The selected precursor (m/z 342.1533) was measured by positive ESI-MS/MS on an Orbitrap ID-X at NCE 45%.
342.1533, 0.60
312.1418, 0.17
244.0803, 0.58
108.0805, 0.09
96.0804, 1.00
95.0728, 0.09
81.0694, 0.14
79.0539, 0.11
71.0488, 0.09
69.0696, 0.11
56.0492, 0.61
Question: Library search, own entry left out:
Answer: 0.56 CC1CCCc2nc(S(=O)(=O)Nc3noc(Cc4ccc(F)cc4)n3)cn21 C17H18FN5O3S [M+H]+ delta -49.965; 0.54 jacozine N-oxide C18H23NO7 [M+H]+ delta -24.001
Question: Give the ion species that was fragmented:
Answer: [M+H]+
Question: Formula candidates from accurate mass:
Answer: C15H18F3N5O (-0.9 ppm), C13H23N7S2 (+1.1 ppm), C7H20ClF4N9 (-1.8 ppm), C12H19N7O5 (+3.7 ppm), C16H23NO7 (-4.2 ppm); 21 CHNOPSFCl formulas within 5 ppm
Question: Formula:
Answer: C15H18F3N5O
Question: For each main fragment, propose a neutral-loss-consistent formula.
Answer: 312.1418 C14H17F3N5+; 244.0803 C9H9F3N5+; 96.0804 C6H10N+; 81.0694 C6H9+; 79.0539 C6H7+; 71.0488 C4H7O+; 69.0696 C5H9+; 56.0492 C3H6N+
Question: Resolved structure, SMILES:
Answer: Cc1c(N2CCC3(CCO3)CC2)nn2c(C(F)(F)F)nnc2c1C
Question: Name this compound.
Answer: 7-[7,8-dimethyl-3-(trifluoromethyl)-[1,2,4]triazolo[4,3-b]pyridazin-6-yl]-1-oxa-7-azaspiro[3.5]nonane
